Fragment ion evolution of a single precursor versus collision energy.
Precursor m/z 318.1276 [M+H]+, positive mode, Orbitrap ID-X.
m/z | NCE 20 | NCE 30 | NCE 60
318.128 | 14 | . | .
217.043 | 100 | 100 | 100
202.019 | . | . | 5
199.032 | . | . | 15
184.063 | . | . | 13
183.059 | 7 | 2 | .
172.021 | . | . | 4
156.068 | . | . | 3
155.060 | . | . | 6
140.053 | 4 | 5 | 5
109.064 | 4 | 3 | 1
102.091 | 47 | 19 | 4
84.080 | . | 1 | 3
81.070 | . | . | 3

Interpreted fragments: 217.043 C11H9N2OS+, 199.032 C11H7N2S+, 184.063 C11H8N2O+, 102.091 C5H12NO+. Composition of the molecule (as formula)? C16H19N3O2S. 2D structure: Cc1ccc(-c2ncccc2NC(=O)N2CCCC2CO)s1.
